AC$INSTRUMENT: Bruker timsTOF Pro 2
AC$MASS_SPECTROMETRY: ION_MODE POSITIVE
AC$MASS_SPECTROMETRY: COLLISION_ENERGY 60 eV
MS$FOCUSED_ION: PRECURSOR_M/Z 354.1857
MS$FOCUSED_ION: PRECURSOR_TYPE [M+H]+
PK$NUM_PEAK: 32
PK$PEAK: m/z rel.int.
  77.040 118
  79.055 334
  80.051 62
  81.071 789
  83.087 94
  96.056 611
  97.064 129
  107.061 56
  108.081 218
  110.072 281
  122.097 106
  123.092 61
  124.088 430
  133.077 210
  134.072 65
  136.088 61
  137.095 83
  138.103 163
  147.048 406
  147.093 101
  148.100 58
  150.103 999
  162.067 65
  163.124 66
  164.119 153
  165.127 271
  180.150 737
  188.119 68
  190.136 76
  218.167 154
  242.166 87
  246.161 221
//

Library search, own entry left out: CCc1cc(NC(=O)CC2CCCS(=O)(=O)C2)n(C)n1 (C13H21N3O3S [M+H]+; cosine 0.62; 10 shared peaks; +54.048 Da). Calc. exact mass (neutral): 353.1773. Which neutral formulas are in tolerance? C17H27N3O3S (+3.1 ppm), C15H24FN7S (-3.9 ppm), C17H27F4NS (-4.6 ppm); 41 CHNOPSFCl formulas within 10 ppm. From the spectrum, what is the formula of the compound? C17H27N3O3S. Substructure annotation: amide; sulfone; pyrazole. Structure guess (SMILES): CC1(C)C(c2cc(NC(=O)CC3CCCS(=O)(=O)C3)[nH]n2)C1(C)C.
